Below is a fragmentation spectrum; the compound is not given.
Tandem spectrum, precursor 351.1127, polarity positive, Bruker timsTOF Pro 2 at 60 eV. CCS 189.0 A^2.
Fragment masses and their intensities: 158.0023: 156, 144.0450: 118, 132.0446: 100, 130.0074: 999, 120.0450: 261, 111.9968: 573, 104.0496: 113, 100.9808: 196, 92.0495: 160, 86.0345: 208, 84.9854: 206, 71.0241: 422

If [M+H]+ is correct, the neutral compound is 351.1127 - 1.0073 = 350.1054 Da.
Q: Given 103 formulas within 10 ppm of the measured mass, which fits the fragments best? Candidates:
C14H16FN6O2P -0.6 ppm, 100%
C15H16ClFN6O -1.1 ppm, 100%
C15H18N4O4S +1.6 ppm, 100%
C12H19FN4O5S -1.7 ppm, 97%
Result: C15H18N4O4S (+1.6 ppm, RDBE 9). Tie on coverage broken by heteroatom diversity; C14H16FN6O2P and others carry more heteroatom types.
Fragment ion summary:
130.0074 C3H4N3OS+, loss of C12H15NO3
120.0450 C7H6NO+, loss of C8H13N3O3S
111.9968 C3H2N3S+, loss of C12H17NO4
100.9808 C2HN2OS+, loss of C13H18N2O3
86.0345 C2H4N3O+, loss of C13H15NO3S
Which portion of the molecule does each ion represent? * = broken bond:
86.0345 *c1nnc(O)n1*
In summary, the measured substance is Oc1nnc(SCC(=O)Nc2ccc(C(=O)OC)cc2)n1CCC, of composition C15H18N4O4S.
